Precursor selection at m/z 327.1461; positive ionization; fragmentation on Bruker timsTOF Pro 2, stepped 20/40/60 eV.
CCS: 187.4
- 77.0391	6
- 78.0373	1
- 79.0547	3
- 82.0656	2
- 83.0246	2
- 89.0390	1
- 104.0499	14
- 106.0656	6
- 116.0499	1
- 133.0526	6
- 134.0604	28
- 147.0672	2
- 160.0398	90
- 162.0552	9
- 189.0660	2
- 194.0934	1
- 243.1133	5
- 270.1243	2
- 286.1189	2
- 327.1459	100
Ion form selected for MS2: [M+H]+
Molecule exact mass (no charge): 326.1379
Formulas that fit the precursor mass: C17H18N4O3 (+2.9 ppm), C9H22N6O5S (+4.9 ppm), C15H28Cl2O3 (-8.4 ppm), C22H18N2O (-9.5 ppm); 44 CHNOPSFCl formulas within 10 ppm
Formula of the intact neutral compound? C17H18N4O3
Annotated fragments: 162.0552 C9H8NO2+; 160.0398 C9H6NO2+; 134.0604 C8H8NO+; 106.0656 C7H8N+; 104.0499 C7H6N+
Equivalents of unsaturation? 11
What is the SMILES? Cc1ccc2oc(C(=O)N3CCC(c4nc(C)no4)CC3)cc2n1
